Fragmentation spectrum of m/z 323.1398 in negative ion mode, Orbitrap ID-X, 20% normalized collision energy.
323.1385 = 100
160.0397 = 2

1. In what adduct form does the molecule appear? [M-H]-
2. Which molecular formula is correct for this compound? C19H20N2O3
3. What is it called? dolasetron
4. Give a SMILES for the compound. O=C(OC1CC2CC3CC(C1)N2CC3=O)c1c[nH]c2ccccc12
